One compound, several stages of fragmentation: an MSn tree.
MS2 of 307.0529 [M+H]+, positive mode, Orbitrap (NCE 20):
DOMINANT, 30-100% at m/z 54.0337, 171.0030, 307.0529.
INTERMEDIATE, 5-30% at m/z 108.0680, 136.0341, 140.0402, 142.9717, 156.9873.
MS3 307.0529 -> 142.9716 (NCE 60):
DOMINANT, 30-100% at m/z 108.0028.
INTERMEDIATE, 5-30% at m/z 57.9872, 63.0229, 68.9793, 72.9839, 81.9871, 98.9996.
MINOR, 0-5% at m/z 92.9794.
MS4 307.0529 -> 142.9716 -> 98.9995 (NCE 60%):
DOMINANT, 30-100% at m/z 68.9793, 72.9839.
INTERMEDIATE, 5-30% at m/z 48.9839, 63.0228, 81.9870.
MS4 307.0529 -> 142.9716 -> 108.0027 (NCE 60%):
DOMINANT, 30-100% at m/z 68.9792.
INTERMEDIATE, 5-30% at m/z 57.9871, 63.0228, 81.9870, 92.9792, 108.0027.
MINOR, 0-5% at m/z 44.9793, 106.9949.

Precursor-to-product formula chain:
C12H12ClN6S+ -(C6H8N6)-> C6H4ClS+ -(CS)-> C5H4Cl+
C12H12ClN6S+ -(C6H8N6)-> C6H4ClS+ -(Cl)-> C6H4S+
Formula: C12H11ClN6S
Smiles: n1nnc2ccc(NCCSc3ccc(Cl)cc3)nn12
